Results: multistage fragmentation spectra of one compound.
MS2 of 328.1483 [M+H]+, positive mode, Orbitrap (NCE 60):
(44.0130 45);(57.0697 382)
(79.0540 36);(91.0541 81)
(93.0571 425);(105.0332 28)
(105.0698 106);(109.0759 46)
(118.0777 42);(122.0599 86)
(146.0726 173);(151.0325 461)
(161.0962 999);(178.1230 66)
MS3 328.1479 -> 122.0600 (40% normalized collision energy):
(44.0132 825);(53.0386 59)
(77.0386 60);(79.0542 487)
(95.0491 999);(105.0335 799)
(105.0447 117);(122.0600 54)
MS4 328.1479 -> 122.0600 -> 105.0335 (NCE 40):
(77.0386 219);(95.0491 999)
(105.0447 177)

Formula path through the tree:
C18H22N3OS+ -(C11H14N2S)-> C7H8NO+ -(H3N)-> C7H5O+
Identify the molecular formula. C18H21N3OS. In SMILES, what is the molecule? CC(C)(C)c1ccc(C(=O)NC(=S)Nc2ccc(N)cc2)cc1. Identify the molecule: Tenovin-3.
